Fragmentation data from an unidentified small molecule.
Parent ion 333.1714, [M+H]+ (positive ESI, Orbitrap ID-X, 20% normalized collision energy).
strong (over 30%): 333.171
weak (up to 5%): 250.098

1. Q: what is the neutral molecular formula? C20H20N4O
2. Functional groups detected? benzene ring, pyridine, indole
3. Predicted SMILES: C(C)CCc1nnc(-c2cc3ccccc3n2Cc2ccccn2)o1
